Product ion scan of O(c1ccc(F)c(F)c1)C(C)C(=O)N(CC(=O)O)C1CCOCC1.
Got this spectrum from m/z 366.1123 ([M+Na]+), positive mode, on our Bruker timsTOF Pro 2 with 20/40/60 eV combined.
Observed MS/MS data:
mz|rel. int.
94.069|7
136.073|62
225.033|54
366.114|100
CCS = 181.6
